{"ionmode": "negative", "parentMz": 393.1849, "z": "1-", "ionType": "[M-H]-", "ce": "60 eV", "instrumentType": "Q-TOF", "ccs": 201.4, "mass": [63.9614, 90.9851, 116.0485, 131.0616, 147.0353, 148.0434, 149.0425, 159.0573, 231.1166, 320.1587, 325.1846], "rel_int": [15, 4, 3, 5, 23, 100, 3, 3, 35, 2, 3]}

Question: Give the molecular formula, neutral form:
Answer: C20H30N2O4S
Question: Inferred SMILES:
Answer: COCc1cccc(CC(=O)N2CCCC(S(=O)(=O)NC3CCCC3)C2)c1
